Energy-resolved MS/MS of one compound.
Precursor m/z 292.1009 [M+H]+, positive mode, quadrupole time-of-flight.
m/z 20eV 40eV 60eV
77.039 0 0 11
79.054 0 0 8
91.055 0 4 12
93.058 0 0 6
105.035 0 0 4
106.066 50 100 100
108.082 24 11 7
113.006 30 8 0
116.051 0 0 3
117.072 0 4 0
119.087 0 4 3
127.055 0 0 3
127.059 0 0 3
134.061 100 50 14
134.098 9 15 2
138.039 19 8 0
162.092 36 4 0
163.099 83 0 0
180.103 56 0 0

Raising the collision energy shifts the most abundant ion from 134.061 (C8H8NO+) to 106.066 (C7H8N+).
Write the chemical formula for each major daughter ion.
163.099 C10H13NO+; 162.092 C10H12NO+; 134.098 C9H12N+; 134.061 C8H8NO+; 113.006 C5H5OS+; 108.082 C7H10N+; 106.066 C7H8N+; 91.055 C7H7+
Elemental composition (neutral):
C15H17NO3S
Elucidated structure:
C(C)(C(=O)Nc1ccccc1C)S(=O)c1ccoc1C
